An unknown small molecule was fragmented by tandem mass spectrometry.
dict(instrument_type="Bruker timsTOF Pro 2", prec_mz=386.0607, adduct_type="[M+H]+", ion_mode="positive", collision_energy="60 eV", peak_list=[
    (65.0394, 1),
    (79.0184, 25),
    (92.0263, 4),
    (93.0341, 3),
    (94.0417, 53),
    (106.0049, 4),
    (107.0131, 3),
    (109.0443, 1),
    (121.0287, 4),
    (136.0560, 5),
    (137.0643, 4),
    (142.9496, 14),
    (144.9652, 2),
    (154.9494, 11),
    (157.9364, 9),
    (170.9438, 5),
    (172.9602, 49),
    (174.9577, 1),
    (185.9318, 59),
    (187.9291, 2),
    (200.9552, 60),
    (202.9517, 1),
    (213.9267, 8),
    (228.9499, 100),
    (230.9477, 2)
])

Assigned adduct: [M+H]+. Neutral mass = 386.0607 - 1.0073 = 385.0534 Da.
Allowing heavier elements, C16H20BrNO5 fits at +2.4 ppm (RDBE 7).
Breaking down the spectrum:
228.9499 C8H6BrO3+, loss of C8H15NO2
200.9552 C7H6BrO2+, loss of C9H15NO3
172.9602 C6H6BrO+, loss of C10H15NO4
154.9494 C6H4Br+, loss of C10H17NO5
79.0184 C5H3O+, loss of C11H18BrNO4
Product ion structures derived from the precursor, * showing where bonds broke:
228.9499 *Oc1c(Br)cc(C(*)=O)cc1OC
200.9552 *Oc1c(Br)cc(*)cc1OC
It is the C16H20BrNO5 compound drawn as N1(C(=O)c2cc(Br)c(OCCC)c(OC)c2)CCCC1C(=O)O.
